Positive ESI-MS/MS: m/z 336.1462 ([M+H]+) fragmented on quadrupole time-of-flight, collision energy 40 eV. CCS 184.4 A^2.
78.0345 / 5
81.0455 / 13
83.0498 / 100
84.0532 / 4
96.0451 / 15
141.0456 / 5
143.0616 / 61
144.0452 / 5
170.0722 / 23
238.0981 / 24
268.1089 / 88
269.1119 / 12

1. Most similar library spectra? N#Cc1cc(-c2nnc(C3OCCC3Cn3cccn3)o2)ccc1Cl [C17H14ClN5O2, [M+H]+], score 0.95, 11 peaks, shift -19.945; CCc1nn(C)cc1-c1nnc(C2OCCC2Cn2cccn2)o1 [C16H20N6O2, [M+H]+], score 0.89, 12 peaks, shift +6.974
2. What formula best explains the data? C18H17N5O2
3. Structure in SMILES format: Cc1c(C#N)cccc1-c1nnc(C2OCCC2Cn2cccn2)o1
